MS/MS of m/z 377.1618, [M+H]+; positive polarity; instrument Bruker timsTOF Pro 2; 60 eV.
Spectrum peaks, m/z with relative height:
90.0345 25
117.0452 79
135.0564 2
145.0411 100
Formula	C21H20N4O3
Smiles	O=C1COCC(CC2CN(C(=O)c3ccc4[nH]ncc4c3)c3ccccc32)N1
